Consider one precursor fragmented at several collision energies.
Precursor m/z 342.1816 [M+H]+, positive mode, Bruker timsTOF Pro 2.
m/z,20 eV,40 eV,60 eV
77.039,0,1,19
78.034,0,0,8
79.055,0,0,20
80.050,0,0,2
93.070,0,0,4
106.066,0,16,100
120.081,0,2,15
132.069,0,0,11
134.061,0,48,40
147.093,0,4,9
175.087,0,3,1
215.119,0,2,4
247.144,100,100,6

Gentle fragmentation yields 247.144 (C14H19N2O2+) as the main ion, while stronger fragmentation makes 106.066 (C7H8N+) the main ion.
Deduce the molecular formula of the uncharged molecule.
C19H23N3O3
Output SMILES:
CCc1cncc(C(=O)N2CC(OC)CC2COc2cccnc2)c1
